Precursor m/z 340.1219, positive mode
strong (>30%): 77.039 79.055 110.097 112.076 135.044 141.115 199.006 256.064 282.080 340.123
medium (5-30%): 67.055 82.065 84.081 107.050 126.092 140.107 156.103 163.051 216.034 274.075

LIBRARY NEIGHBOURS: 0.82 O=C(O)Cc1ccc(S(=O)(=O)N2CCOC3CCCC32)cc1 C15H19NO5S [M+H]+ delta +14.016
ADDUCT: [M+H]+
NEUTRAL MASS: 339.1140
FORMULA: C16H21NO5S
FRAGMENTS: 199.006 C8H7O4S+, 141.115 C8H15NO+, 135.044 C8H7O2+, 112.076 C6H10NO+, 110.097 C7H12N+
DIAGNOSTIC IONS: 77.039 = phenyl
SMILES: Cc1ccc(S(=O)(=O)N2CC3(CCC3)OCC2C)cc1C(=O)O
INSTRUMENT: Bruker timsTOF Pro 2
COLLISION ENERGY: stepped 20/40/60 eV
CCS: 174.3
